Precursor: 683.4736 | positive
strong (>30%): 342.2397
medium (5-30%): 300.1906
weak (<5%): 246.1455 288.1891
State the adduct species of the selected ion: [2M+H]+. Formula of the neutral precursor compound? C18H27N7. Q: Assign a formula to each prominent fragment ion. 342.2397 C18H28N7+, 300.1906 C15H22N7+. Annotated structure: C1CN(c2cc(NCC3CC3)ncn2)CCC1c1nncn1C(C)C. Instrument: Bruker timsTOF Pro 2. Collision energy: stepped 20/40/60 eV. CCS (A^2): 266.8.
